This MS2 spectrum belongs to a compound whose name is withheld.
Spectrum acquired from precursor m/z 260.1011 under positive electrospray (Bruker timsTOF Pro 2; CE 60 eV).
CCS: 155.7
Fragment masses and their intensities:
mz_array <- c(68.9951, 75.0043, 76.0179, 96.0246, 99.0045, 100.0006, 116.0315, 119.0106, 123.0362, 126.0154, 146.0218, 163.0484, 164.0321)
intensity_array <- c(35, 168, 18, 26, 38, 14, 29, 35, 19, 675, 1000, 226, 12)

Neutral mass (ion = [M+H]+): 260.1011 - 1.0073 = 259.0938 Da.
Within 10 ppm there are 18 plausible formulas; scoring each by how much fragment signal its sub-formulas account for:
C11H12F3N3O +2.2 ppm, 100%
C9H9N9O +3.2 ppm, 87%
C9H17N5S2 +5.0 ppm, 86%
Unlike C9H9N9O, C11H12F3N3O can explain m/z 68.9951, namely as CF3+.
Assigned: C11H12F3N3O; ppm error +2.2; rings + double bonds 6.
Identify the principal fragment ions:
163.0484 C6H6F3N2+, loss of C5H7NO
146.0218 C6H3F3N+, loss of C5H10N2O
126.0154 C6H2F2N+, loss of C5H11FN2O
68.9951 CF3+, loss of C10H13N3O
The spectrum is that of 3-(cyclopropylmethyl)-1-[4-(trifluoromethyl)pyridin-2-yl]urea, C11H12F3N3O, SMILES O=C(NCC1CC1)Nc1cc(C(F)(F)F)ccn1.
